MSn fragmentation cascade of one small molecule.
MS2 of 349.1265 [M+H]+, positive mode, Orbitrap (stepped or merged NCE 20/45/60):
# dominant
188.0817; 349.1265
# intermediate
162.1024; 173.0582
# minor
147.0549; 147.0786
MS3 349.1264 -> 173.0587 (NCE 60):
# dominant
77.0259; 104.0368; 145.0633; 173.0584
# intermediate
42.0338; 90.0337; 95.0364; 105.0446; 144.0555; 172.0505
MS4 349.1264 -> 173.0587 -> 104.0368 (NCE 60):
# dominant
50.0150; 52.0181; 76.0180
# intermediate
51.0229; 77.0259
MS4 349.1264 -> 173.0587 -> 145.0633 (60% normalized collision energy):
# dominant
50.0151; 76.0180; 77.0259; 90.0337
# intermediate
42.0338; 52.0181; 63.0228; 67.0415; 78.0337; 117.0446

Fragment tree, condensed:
C17H16F3N4O+ -(C8H9F3N)-> C9H7N3O+ -(C3H3NO)-> C6H4N2+
C17H16F3N4O+ -(C8H9F3N)-> C9H7N3O+ -(CO)-> C8H7N3+
Best-fit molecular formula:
C17H15F3N4O
Assigned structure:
Cc1nc2cc(NC(=O)Nc3cccc(C(F)(F)F)c3)ccc2n1C
Chemical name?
N-(1,2-dimethyl-1H-benzimidazol-5-yl)-N'-[3-(trifluoromethyl)phenyl]urea
